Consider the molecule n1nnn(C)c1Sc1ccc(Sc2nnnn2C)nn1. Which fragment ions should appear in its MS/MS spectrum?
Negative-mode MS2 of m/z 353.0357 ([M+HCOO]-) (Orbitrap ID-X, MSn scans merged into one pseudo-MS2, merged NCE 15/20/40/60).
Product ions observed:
strong (>30%): 42.009 44.998 115.008
medium (5-30%): 57.975 168.034
weak (<5%): 71.978 309.044
